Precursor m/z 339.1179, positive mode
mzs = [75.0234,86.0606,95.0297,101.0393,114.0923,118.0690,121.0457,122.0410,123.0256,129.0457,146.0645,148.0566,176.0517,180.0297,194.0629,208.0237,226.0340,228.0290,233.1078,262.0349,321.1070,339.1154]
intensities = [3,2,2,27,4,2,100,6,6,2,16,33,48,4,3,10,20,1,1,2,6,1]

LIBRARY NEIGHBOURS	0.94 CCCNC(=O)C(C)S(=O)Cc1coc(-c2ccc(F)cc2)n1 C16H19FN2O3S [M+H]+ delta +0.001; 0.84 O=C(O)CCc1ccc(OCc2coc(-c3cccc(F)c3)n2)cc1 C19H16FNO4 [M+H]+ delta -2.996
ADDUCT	[M+H]+
NEUTRAL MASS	338.1100
CANDIDATE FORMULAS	C11H22F3O6P (0.0 ppm), C14H13F3N6O (+1.0 ppm), C16H19FN2O3S (+1.7 ppm), C10H19ClF4N4O2 (-7.8 ppm), C13H20F6OS (-9.7 ppm); 81 CHNOPSFCl formulas within 10 ppm
FORMULA	C16H19FN2O3S
PRECURSOR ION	C16H20FN2O3S+
FRAGMENTS	226.0340 C10H9FNO2S+, 208.0237 C10H7FNOS+, 176.0517 C10H7FNO+, 148.0566 C9H7FN+, 146.0645 C6H12NOS+
SMILES	CCCNC(=O)C(C)S(=O)Cc1coc(-c2cccc(F)c2)n1
INSTRUMENT	Bruker timsTOF Pro 2
COLLISION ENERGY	stepped 20/40/60 eV
CCS	177.0
